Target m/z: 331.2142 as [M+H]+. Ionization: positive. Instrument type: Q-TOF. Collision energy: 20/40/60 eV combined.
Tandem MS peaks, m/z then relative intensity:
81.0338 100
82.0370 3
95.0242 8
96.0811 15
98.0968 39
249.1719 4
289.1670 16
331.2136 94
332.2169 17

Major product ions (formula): 289.1670 C15H21N4O2+, 249.1719 C13H21N4O+, 98.0968 C6H12N+, 96.0811 C6H10N+, 95.0242 C4H3N2O+, 81.0338 C5H5O+. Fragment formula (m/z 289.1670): C15H21N4O2+. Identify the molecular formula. C18H26N4O2. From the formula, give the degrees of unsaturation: 8. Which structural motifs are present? amide; tertiary amine; piperidine; furan; pyrazole. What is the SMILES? CC(C)n1nccc1C(=O)N(Cc1ccco1)C1CCN(C)CC1.
